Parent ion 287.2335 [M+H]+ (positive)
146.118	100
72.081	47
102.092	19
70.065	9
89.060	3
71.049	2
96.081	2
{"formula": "C15H30N2O3", "fragments": "146.118 C7H16NO2+; 102.092 C5H12NO+; 72.081 C4H10N+", "smiles": "COCC(O)CN(C)C(C)C(=O)NC1CCC(C)CC1", "instrument": "Bruker timsTOF Pro 2", "collision_energy": "40 eV", "ccs": "175.6"}
